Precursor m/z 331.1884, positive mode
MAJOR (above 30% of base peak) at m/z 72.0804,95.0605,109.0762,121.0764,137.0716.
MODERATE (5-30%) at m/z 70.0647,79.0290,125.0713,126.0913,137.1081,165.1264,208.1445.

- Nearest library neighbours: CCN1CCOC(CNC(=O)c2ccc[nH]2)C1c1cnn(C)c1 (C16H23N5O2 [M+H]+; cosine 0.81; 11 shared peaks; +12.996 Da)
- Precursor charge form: [M+H]+
- Formula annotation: C16H22N6O2
- Write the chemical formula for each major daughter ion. 208.1445 C11H18N3O+, 137.0716 C7H9N2O+, 126.0913 C7H12NO+, 125.0713 C6H9N2O+, 121.0764 C7H9N2+, 109.0762 C6H9N2+, 95.0605 C5H7N2+, 72.0804 C4H10N+
- Anyone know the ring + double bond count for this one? 9
- Any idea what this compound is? N-{[(2S,3S)-4-ethyl-3-(1-methyl-1H-pyrazol-4-yl)morpholin-2-yl]methyl}pyrazine-2-carboxamide
- Deduced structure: CCN1CCOC(CNC(=O)c2cnccn2)C1c1cnn(C)c1
- Instrument: Bruker timsTOF Pro 2
- CE: 40 eV
- Collision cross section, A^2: 179.0
